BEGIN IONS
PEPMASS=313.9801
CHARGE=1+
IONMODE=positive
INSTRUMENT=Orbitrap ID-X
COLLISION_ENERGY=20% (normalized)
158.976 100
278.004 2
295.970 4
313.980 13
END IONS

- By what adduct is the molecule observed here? [M+H]+
- Formula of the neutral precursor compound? C13H9Cl2NO2S
- MS2 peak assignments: 295.970 C13H8Cl2NOS+, 158.976 C7H5Cl2+
- Proposed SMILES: O=C(O)c1cccnc1SCc1ccc(Cl)cc1Cl
